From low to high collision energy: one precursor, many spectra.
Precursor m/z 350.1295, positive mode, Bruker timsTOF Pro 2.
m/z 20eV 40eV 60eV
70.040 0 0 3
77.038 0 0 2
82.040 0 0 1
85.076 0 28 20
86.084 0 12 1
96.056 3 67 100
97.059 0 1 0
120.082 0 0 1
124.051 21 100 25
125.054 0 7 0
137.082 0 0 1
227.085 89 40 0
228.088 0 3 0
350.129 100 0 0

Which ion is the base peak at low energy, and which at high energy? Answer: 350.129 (C15H20N5O3S+) and 96.056 (C4H6N3+), respectively.
Question: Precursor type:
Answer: [M+H]+
Question: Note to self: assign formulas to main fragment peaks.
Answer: 227.085 C10H15N2O2S+, 124.051 C5H6N3O+, 96.056 C4H6N3+, 86.084 C4H10N2+, 85.076 C4H9N2+
Question: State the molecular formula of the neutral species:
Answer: C15H19N5O3S
Question: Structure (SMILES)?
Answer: O=C(CCc1nnc[nH]1)N1CCN(S(=O)(=O)c2ccccc2)CC1
Question: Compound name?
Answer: 1-[4-(benzenesulfonyl)piperazin-1-yl]-3-(4H-1,2,4-triazol-3-yl)propan-1-one
